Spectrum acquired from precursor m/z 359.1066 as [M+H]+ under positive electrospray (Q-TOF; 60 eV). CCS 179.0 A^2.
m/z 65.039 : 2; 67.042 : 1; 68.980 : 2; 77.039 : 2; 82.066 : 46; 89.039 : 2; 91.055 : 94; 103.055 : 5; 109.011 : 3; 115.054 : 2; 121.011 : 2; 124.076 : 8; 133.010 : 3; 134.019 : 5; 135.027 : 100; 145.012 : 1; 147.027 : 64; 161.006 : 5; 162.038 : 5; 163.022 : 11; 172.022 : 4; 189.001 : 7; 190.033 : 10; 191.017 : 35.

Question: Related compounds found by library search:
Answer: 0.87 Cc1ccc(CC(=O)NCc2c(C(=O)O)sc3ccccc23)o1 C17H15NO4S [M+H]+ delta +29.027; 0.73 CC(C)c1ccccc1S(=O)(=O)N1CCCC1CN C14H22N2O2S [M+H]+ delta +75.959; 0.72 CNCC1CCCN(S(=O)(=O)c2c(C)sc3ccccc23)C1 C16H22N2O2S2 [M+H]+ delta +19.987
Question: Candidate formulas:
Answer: C18H18N2O4S (+1.7 ppm), C21H17F3S (-2.7 ppm), C8H20Cl2N10S (+6.4 ppm), C18H15FN2O5 (+7.9 ppm), C10H16F6N2O5 (+8.3 ppm); 117 CHNOPSFCl formulas within 10 ppm
Question: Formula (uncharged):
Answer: C18H18N2O4S
Question: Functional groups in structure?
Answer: carboxylic acid, amide, benzene ring, thiophene
Question: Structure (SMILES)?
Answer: Cc1noc(C)c1C(C)C(=O)NCc1c(C(=O)O)sc2ccccc12
